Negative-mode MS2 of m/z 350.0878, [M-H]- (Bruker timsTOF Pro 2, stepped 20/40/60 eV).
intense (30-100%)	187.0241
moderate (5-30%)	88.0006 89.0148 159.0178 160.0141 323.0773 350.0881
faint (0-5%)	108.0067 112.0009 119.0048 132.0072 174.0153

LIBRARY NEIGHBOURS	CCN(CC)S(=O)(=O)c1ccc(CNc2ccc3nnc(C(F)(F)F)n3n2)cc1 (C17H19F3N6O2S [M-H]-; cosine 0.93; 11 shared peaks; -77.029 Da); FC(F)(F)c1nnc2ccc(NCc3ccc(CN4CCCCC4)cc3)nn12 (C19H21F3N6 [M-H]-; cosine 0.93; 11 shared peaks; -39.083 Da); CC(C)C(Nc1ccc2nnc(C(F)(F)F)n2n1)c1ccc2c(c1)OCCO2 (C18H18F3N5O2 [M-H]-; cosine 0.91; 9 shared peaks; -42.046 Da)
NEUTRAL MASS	351.0943
FORMULA	C15H12F3N5O2
SMILES	COC(=O)c1ccc(CNc2ccc3nnc(C(F)(F)F)n3n2)cc1
